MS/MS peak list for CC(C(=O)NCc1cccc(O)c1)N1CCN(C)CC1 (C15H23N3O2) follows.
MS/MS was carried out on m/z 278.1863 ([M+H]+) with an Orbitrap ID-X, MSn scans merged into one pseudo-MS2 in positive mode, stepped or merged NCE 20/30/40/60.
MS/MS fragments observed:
42.0339;28
56.0495;11
58.0651;7
70.0650;50
84.0806;46
98.0838;9
127.1228;100
278.1865;34
